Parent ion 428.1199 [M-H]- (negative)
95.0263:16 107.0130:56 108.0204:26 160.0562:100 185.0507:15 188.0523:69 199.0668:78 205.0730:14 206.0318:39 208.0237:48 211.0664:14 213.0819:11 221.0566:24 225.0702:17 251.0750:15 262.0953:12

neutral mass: 429.1271
formula: C20H20FN5O3S
fragments: 221.0566 C11H10FN2S-, 211.0664 C8H11N4OS-, 208.0237 C10H7FNOS-, 205.0730 C9H9N4O2-, 108.0204 C4H2N3O-
rdbe: 13
smiles: c1(-c2ccc(F)cc2)c(C)sc(=O)n1CC(=O)Nc1cnn(CC(=O)NC2CC2)c1
instrument: Bruker timsTOF Pro 2
collision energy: 60 eV
ccs: 204.8
